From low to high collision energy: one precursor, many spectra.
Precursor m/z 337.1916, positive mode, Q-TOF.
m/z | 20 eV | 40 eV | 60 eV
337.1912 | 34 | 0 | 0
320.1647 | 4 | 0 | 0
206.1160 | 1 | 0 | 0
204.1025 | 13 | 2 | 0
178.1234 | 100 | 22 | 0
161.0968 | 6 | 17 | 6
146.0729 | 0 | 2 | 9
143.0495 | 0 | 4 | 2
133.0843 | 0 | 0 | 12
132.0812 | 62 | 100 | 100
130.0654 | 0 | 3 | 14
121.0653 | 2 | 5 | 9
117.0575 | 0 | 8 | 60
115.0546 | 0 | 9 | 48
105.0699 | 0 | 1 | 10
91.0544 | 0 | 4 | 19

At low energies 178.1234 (C11H16NO+) dominates the spectrum; 132.0812 (C9H10N+) does so at high energies.
Q: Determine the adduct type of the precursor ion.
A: [M+H]+
Q: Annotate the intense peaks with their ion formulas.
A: 204.1025 C12H14NO2+; 178.1234 C11H16NO+; 161.0968 C11H13O+; 132.0812 C9H10N+; 130.0654 C9H8N+; 117.0575 C8H7N+; 115.0546 C9H7+; 91.0544 C7H7+
Q: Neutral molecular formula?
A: C21H24N2O2
Q: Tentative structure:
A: COc1ccccc1C1CCN(C(=O)C2(N)Cc3ccccc3C2)C1
